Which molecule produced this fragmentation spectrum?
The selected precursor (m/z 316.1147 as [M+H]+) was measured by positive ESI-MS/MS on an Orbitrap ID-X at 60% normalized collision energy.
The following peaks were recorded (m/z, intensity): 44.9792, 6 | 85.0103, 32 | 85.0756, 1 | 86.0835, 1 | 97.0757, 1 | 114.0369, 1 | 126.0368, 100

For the [M+H]+ case the neutral comes to 316.1147 - 1.0073 = 315.1074 Da.
Even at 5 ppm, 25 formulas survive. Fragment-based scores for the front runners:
C13H21N3O2S2 -0.3 ppm, 100%
C11H15F2N7S -1.1 ppm, 100%
C21H17NS -2.4 ppm, 98%
C10H19F2N3O4S +3.1 ppm, 100%
C8H16F3N7OS -4.7 ppm, 100%
Fragment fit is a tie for C13H21N3O2S2 and C11H15F2N7S. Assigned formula C13H21N3O2S2 (-0.3 ppm, RDBE 5).
Breaking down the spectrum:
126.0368 C6H8NS+, loss of C7H14N2O2S
44.9792 CHS+, loss of C12H21N3O2S
Fragment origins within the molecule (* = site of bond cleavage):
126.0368 *Cc1sc(C)nc1C
ID: Cc1nc(C)c(CN2CCN(S(=O)(=O)C3CC3)CC2)s1  FORMULA: C13H21N3O2S2
